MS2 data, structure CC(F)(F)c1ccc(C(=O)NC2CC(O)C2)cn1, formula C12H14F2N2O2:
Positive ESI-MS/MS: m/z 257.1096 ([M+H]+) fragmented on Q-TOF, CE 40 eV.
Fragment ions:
strong (>30%): 122.0409 123.0482 [C7H6FN+] 150.0357 178.0544 193.0778
medium (5-30%): 104.0504 152.0513 173.0722
Collision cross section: 159.4
